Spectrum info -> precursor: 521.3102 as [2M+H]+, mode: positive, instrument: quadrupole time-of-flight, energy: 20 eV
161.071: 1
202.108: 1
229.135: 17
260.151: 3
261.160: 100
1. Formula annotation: C15H20N2O2
2. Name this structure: N-(2,3-dihydro-1H-indol-5-yl)-2-(1-methoxycyclobutyl)acetamide
3. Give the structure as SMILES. COC1(CC(=O)Nc2ccc3c(c2)CCN3)CCC1
